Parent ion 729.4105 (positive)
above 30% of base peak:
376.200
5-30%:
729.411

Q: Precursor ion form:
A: [2M+Na]+
Q: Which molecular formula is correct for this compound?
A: C21H27N3O2
Q: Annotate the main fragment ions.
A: 376.200 C21H27N3NaO2+
Q: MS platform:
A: Bruker timsTOF Pro 2
Q: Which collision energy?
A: 20/40/60 eV combined
Q: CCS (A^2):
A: 269.6
